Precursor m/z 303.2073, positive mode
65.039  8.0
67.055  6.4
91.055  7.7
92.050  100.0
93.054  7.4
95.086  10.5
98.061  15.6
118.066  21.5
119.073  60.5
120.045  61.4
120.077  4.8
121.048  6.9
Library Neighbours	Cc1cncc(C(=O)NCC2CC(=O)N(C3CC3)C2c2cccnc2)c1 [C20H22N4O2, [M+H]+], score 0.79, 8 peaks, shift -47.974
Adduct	[M+H]+
Candidate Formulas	C11H26N8S (-0.3 ppm), C18H26N2O2 (+2.0 ppm), C13H27ClN6 (+4.8 ppm); 10 CHNOPSFCl formulas within 10 ppm
Formula	C18H26N2O2
Fragments	120.045 C7H6NO+, 119.073 C8H9N+, 118.066 C8H8N+, 98.061 C5H8NO+, 92.050 C6H6N+
Smiles	CC(Nc1cccc(C(=O)N2CCCC2)c1)C1CCOCC1
Instrument	Bruker timsTOF Pro 2
Collision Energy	60 eV
Ccs	175.1
